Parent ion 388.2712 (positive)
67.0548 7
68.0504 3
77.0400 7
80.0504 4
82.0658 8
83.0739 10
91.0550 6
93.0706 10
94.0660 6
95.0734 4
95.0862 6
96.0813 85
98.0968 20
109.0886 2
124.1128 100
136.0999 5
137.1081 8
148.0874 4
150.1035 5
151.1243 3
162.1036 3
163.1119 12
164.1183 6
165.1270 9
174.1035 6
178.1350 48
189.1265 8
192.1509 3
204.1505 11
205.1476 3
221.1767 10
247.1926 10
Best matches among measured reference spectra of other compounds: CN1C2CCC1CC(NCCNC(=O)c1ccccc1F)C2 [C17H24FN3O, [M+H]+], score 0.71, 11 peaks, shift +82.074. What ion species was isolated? [M+H]+. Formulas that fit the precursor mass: C21H33N5O2 (+1.3 ppm), C18H34FN5O3 (-1.7 ppm), C16H34ClN9 (+3.5 ppm), C15H35F2N5O4 (-4.6 ppm), C16H33F4N5O (+4.6 ppm); 20 CHNOPSFCl formulas within 10 ppm. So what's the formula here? C21H33N5O2. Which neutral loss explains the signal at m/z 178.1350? C11H18N2O2. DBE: 8. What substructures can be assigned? carboxylic acid, tertiary amine, piperidine, piperazine, pyrrolidine, pyrimidine. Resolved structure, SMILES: CN1C2CCC1CC(N1CCN(c3cc(C(C)(C)C)nc(C(=O)O)n3)CC1)C2. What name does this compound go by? 4-tert-butyl-6-(4-{8-methyl-8-azabicyclo[3.2.1]octan-3-yl}piperazin-1-yl)pyrimidine-2-carboxylic acid. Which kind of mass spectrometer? Bruker timsTOF Pro 2. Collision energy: 60 eV. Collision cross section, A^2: 196.6.
